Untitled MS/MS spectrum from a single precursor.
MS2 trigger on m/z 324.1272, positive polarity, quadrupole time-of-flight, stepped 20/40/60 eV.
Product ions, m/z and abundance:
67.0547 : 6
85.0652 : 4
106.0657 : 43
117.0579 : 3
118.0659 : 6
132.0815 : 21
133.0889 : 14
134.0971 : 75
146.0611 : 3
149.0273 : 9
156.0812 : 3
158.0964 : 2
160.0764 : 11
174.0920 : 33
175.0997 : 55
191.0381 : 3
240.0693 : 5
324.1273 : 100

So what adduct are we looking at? [M+H]+
Exact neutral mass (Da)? 323.1191
Parent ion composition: C16H22NO4S+
Major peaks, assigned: 175.0997 C11H13NO+, 174.0920 C11H12NO+, 160.0764 C10H10NO+, 149.0273 C5H9O3S+, 134.0971 C9H12N+, 133.0889 C9H11N+, 132.0815 C9H10N+, 106.0657 C7H8N+
Which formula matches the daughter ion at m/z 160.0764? C10H10NO+
Which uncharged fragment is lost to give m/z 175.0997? C5H9O3S
Neutral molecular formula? C16H21NO4S
Unsaturation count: 7
Groups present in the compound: amide; benzene ring
Inferred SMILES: O=C(CS(=O)(=O)CC1CCCO1)N1CCCc2ccccc21
Substance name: 2-[(oxolan-2-yl)methanesulfonyl]-1-(1,2,3,4-tetrahydroquinolin-1-yl)ethan-1-one
